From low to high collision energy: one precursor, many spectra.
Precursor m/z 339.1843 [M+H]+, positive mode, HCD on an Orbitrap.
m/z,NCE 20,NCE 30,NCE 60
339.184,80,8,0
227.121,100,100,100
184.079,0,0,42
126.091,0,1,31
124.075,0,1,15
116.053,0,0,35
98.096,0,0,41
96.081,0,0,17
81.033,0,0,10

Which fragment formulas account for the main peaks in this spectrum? 227.121 C11H19N2OS+, 184.079 C9H14NOS+, 126.091 C7H12NO+, 124.075 C7H10NO+, 116.053 C5H10NS+, 98.096 C6H12N+, 96.081 C6H10N+. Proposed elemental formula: C16H26N4O2S. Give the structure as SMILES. CC(C)c1noc(CN2CCCC(C(=O)N3CCSCC3)C2)n1.
